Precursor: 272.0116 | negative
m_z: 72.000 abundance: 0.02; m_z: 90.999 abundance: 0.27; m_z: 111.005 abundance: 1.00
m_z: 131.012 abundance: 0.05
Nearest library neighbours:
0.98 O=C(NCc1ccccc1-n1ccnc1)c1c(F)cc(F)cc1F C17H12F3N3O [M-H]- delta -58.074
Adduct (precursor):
[M-H]-
Possible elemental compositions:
C12H10ClF2NS (-0.7 ppm), C10H6F3N3OS (+1.9 ppm), C7H7F4N3O2S (-2.3 ppm), C11H7F3NO2P (+8.2 ppm); 41 CHNOPSFCl formulas within 10 ppm
Which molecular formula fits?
C10H6F3N3OS
What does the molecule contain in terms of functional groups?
amide; benzene ring; aryl fluoride
Can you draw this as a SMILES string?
Cc1nsc(NC(=O)c2c(F)ccc(F)c2F)n1
What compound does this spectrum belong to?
2,3,6-trifluoro-N-(3-methyl-1,2,4-thiadiazol-5-yl)benzamide
Instrument:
Bruker timsTOF Pro 2
Collision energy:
60 eV
CCS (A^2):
152.8
